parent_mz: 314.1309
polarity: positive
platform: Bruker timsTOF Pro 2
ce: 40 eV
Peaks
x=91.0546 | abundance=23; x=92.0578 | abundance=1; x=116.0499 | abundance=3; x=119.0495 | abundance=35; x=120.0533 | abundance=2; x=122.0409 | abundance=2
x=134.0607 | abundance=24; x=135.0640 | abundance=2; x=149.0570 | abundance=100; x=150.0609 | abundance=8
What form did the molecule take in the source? [M+H]+. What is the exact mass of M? 313.1227. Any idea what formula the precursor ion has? C17H17FN3O2+. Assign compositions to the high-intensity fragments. 119.0495 C8H7O+; 116.0499 C8H6N+; 91.0546 C7H7+. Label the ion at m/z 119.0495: C8H7O+. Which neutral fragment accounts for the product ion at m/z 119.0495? C9H10FN3O. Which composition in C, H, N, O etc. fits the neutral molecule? C17H16FN3O2. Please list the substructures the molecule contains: amide; methoxy; benzene ring; imidazole; aryl fluoride. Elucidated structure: COCc1ccccc1C(=O)NCc1nc2cc(F)ccc2[nH]1.
